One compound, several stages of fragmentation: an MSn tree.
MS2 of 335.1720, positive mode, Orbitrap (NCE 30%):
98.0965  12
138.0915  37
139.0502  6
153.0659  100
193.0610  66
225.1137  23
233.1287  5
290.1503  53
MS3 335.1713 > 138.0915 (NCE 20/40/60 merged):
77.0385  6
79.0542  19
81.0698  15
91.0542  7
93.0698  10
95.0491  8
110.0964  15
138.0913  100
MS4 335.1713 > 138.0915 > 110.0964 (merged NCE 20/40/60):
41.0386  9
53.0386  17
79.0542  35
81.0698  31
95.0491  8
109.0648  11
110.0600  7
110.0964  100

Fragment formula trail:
C16H23N4O4+ -(C8H11N3O3)-> C8H12NO+ -(CO)-> C7H12N+
In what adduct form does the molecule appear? [M+H]+
Molecular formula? C16H22N4O4
Assigned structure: COC(=O)c1cccc(NC(=O)CNC2(C(N)=O)CCCCC2)n1
